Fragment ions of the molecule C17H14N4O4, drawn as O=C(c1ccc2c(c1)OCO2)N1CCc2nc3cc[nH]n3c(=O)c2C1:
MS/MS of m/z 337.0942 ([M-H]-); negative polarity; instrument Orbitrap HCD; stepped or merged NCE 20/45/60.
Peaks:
m/z,intensidade,atribuição
41.9983,0.210,CNO-
131.0378,0.021,C8H5NO-
132.0455,0.055,C8H6NO-
132.0569,0.027,C7H6N3-
160.0514,0.705,C8H6N3O-
164.0349,0.393,C8H6NO3-
337.0946,1.000,C17H13N4O4-
